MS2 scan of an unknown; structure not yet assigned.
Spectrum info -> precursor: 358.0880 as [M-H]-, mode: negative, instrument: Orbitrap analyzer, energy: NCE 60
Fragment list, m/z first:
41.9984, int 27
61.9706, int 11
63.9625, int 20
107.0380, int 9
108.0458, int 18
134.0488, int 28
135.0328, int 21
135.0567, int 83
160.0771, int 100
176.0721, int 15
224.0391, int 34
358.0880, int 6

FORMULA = C17H17N3O4S
SMILES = O=C1CCCN1c1ccc(S(=O)(=O)Nc2cnc3c(c2)CCO3)cc1
